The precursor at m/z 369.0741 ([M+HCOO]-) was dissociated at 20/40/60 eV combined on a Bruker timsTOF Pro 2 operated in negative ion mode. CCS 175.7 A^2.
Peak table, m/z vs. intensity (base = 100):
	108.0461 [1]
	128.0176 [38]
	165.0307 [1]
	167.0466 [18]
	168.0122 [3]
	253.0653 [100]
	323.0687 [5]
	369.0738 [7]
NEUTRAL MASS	324.0755
PRECURSOR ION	C13H16F3N2O5S-
FRAGMENTS	323.0687 C12H14F3N2O3S-; 253.0653 C11H13N2O3S-; 168.0122 C7H6NO2S-; 128.0176 C5H6NOS-
NEUTRAL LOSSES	CH2O2 (formic acid from the adduct) to 323.0687
FORMULA	C12H15F3N2O3S
RDBE	5
GROUPS	amide; alcohol; pyrrolidine; thiazole; trifluoromethyl
SMILES	Cc1sc(=O)n(CC(=O)N2CCC(O)(C(F)(F)F)C2)c1C
